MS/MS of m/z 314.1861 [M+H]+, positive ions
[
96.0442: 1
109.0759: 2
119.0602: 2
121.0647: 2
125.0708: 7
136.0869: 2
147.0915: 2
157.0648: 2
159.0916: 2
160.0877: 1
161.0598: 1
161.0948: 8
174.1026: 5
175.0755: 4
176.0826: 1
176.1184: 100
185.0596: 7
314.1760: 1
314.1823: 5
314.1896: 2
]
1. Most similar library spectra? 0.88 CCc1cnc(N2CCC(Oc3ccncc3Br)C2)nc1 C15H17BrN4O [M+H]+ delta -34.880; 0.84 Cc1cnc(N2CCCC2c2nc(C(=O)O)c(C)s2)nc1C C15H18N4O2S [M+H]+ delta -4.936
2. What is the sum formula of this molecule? C18H23N3O2
3. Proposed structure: COc1ccc(C2CCCN2c2nc(C)cc(C)n2)c(OC)c1
4. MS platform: Orbitrap ID-X
5. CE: NCE 15/20/60 merged
